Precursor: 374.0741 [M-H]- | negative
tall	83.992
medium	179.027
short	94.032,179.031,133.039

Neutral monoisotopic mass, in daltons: 375.0808
Neutral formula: C18H18ClN3O2S
Ion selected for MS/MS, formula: C18H17ClN3O2S-
Exercise: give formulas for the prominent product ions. 179.027 C10H8ClO-; 133.039 C7H5N2O-; 83.992 C3H2NS-
Notes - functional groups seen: amide; lactam; benzene ring; thiazole; aryl chloride
Substance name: 2-chloro-N-[cyclopropyl(1,3-thiazol-2-yl)methyl]-5-(2-oxopyrrolidin-1-yl)benzamide
Propose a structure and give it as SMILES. O=C(NC(c1nccs1)C1CC1)c1cc(N2CCCC2=O)ccc1Cl
Which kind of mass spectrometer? Bruker timsTOF Pro 2
Energy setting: 40 eV
Collision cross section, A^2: 191.6
